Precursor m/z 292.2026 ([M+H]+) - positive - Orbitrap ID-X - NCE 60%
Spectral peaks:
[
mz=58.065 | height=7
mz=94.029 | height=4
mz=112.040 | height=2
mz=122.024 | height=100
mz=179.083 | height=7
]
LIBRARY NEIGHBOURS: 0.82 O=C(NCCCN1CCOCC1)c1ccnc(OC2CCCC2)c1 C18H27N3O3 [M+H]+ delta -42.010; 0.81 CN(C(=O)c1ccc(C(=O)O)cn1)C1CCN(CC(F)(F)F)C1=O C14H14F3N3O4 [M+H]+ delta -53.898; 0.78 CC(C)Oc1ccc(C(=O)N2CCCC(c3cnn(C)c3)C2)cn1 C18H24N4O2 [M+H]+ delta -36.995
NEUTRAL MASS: 291.1947
CANDIDATE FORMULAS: C9H25N9S (-0.1 ppm), C16H25N3O2 (+2.2 ppm), C14H30NO3P (-3.5 ppm), C15H30ClNO2 (-4.1 ppm); 5 CHNOPSFCl formulas within 5 ppm
FORMULA: C16H25N3O2
FRAGMENTS: 179.083 C9H11N2O2+, 122.024 C6H4NO2+, 94.029 C5H4NO+, 58.065 C3H8N+
SMILES: c1cc(OC(C)C)ncc1C(=O)NCC(C)N(C)C1CC1
